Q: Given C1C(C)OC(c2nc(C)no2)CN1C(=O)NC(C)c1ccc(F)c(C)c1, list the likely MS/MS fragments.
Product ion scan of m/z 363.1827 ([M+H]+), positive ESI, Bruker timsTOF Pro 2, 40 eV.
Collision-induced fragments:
96.0373;3 C6H5F+
100.0774;2 C5H10NO+
115.0547;7 C9H7+
117.0720;9
135.0612;2 C9H8F+
137.0771;100 C9H10F+
152.0450;7 C6H6N3O2+
210.0898;20
